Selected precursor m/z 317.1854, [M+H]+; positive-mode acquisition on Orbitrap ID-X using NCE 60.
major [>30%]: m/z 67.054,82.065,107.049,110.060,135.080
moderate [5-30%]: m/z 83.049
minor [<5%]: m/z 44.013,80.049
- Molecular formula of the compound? C18H24N2O3
- Canonical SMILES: CCOc1ccc(CC(=O)NCC(c2ccco2)N(C)C)cc1
